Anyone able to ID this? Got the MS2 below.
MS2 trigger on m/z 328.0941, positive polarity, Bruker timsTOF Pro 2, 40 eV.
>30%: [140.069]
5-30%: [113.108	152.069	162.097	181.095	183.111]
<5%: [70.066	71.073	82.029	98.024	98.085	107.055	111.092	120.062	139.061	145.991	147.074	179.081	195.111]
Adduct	[M+H]+
Formula	C11H16F3N3O3S
Smiles	C(F)(F)(F)C(C)N1CCN(S(=O)(=O)Cc2ccon2)CC1
